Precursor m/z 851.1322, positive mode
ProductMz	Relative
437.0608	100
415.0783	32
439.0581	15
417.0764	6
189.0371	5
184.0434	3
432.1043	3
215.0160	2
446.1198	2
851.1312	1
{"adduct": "[2M+Na]+", "neutral_mass": "414.0708", "formula": "C20H18N2O4S2", "fragments": "184.0434 C8H10NO2S+", "smiles": "c12ccccc1-c1sc(C(=O)NCc3cccc(NS(C)(=O)=O)c3)cc1CO2", "instrument": "Bruker timsTOF Pro 2", "collision_energy": "20/40/60 eV combined", "ccs": "268.1"}
